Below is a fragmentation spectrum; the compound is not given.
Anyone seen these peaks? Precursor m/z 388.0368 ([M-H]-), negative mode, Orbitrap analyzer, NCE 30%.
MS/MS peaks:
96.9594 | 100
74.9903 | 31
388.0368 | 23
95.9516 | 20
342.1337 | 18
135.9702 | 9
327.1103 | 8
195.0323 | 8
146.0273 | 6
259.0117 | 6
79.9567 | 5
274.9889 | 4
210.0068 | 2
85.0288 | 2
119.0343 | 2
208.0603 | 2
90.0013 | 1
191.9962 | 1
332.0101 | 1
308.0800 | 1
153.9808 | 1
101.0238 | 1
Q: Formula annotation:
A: C11H19NO10S2
Q: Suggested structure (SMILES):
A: C=CC(O)CC(=NOS(=O)(=O)O)SC1OC(CO)C(O)C(O)C1O
Q: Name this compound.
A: Progoitrin
